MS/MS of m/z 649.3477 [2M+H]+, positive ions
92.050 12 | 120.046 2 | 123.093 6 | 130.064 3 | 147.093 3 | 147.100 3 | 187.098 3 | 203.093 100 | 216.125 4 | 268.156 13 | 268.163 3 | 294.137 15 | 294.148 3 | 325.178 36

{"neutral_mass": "324.1699", "formula": "C17H20N6O", "smiles": "Cc1nn(C)c(C)c1-c1cc(C(=O)N(C)Cc2cccnc2)[nH]n1", "instrument": "Bruker timsTOF Pro 2", "collision_energy": "60 eV", "ccs": "251.3"}
